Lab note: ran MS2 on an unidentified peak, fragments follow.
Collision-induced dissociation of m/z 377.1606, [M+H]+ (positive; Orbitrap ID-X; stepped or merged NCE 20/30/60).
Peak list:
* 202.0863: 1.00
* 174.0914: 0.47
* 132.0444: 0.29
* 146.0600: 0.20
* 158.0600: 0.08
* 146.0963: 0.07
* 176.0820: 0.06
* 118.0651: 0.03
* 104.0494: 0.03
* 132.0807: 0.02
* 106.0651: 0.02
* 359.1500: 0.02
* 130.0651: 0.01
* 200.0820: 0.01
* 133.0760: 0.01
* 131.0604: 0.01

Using [M+H]+, the arithmetic 377.1606 - 1.0073 gives 376.1533 Da for M.
52 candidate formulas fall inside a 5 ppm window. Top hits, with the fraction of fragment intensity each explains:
C21H20N4O3 -0.6 ppm, 100%
C16H21ClN8O +1.7 ppm, 100%
C15H21N8O2P +2.2 ppm, 100%
C14H20N10OS -2.4 ppm, 100%
C14H17FN10O2 +3.5 ppm, 100%
Equal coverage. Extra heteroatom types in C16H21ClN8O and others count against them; C21H20N4O3 stands (-0.6 ppm, RDBE 14).
Observed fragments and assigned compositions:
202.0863 C12H12NO2+, loss of C9H9N3O
176.0820 C9H10N3O+, loss of C12H11NO2
174.0914 C11H12NO+, loss of C10H9N3O2
158.0600 C10H8NO+, loss of C11H13N3O2
146.0963 C10H12N+, loss of C11H9N3O3
146.0600 C9H8NO+, loss of C12H13N3O2
132.0444 C8H6NO+, loss of C13H15N3O2
118.0651 C8H8N+, loss of C13H13N3O3
Substructures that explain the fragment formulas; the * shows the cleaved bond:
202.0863 *C(=O)CCC1Cc2ccccc2NC1=O
176.0820 *Nc1c(-c2ccccc2)[nH][nH]c1=O
174.0914 *CCC1Cc2ccccc2NC1=O
158.0600 *CC1Cc2ccccc2NC1=O
Note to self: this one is O=C(CCC1Cc2ccccc2NC1=O)Nc1c(-c2ccccc2)[nH][nH]c1=O, C21H20N4O3.
